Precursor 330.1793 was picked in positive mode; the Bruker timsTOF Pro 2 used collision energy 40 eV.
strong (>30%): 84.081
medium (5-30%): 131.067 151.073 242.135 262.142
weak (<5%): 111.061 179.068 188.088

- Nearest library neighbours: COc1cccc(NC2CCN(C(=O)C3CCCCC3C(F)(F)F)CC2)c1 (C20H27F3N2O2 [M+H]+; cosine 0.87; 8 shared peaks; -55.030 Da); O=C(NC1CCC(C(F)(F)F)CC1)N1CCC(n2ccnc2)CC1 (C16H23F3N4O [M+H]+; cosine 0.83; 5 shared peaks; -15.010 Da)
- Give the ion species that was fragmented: [M+H]+
- Neutral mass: 329.1715
- Candidate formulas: C16H22F3N3O (+1.6 ppm), C14H27N5S2 (+3.8 ppm), C12H29FN3O2PS (+5.5 ppm), C16H28ClN3S (+8.4 ppm); 32 CHNOPSFCl formulas within 10 ppm
- Determine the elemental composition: C16H22F3N3O
- Major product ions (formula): 262.142 C13H19F3NO+; 242.135 C13H18F2NO+; 151.073 C7H10F3+; 131.067 C7H9F2+; 84.081 C5H10N+
- Diagnostic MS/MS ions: 84.081 = tetrahydropyridinium (piperidine type)
- Annotation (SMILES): O=C(C1CCCCC1C(F)(F)F)N1CCCC(n2ccnc2)C1
- What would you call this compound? 3-(1H-imidazol-1-yl)-1-[2-(trifluoromethyl)cyclohexanecarbonyl]piperidine
